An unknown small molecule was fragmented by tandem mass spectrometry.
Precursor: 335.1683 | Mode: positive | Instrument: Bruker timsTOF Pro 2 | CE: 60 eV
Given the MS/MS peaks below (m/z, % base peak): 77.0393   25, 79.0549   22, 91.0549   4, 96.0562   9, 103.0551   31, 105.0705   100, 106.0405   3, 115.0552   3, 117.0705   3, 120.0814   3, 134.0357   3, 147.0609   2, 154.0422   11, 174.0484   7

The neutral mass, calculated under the [M+H]+ assumption, is 335.1683 - 1.0073 = 334.1610 Da.
39 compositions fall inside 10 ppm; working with C17H20F2N4O (+1.5 ppm; RDBE 9).
With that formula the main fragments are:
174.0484 C6H6F2N3O+, loss of C11H15N
154.0422 C6H5FN3O+, loss of C11H16FN
134.0357 C6H4N3O+, loss of C11H17F2N
106.0405 C5H4N3+, loss of C12H17F2NO
96.0562 C4H6N3+, loss of C13H15F2NO
The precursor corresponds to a C17H20F2N4O species with structure c1cccc(CCN(CC=C)C(=O)Nc2ccn(CC(F)F)n2)c1.
